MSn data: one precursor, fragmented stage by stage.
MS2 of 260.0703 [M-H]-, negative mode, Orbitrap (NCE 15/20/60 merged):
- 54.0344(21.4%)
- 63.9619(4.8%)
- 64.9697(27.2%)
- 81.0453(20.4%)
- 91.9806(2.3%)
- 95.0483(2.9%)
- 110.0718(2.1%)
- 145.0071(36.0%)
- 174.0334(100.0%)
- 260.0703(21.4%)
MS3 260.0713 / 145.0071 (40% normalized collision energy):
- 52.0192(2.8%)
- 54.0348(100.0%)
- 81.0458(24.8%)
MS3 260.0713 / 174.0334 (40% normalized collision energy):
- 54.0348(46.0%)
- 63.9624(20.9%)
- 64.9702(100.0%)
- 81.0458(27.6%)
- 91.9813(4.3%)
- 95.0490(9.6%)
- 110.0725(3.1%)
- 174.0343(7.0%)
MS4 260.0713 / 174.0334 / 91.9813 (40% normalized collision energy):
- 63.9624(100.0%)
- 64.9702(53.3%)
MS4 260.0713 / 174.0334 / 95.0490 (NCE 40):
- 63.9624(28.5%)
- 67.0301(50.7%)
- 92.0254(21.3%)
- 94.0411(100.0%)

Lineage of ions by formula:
C9H14N3O4S-, minus C5H9NO2 gives C4H5N2O2S-
C9H14N3O4S-, minus C4H6O2 gives C5H8N3O2S-, minus C4H6N2 gives CH2NO2S-
1. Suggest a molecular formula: C9H15N3O4S
2. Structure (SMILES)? CN(C(C)(C)C(=O)O)S(=O)(=O)c1ccnn1C
